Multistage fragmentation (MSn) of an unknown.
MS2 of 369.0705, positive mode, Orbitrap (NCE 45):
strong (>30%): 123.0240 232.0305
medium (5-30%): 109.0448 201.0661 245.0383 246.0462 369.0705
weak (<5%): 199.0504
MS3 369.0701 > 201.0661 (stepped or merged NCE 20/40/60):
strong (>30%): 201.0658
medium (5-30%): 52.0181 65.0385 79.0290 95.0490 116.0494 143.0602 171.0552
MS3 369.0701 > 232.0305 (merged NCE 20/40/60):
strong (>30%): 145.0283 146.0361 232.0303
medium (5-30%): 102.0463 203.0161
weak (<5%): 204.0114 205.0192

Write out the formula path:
C19H14FN2O3S+ -(C8H5FOS)-> C11H9N2O2+
Question: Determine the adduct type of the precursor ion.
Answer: [M+H]+
Question: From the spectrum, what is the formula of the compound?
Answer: C19H13FN2O3S
Question: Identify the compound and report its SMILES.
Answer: O1COc2cc(-c3ccc(SCC(=O)c4ccc(F)cc4)nn3)ccc21
